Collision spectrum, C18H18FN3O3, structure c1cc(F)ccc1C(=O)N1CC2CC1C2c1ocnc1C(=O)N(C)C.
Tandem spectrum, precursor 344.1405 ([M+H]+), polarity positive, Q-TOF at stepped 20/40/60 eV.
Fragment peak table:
tall	95.0298 / 123.0251
medium	134.0244 / 179.0825 / 344.1405
short	75.0232
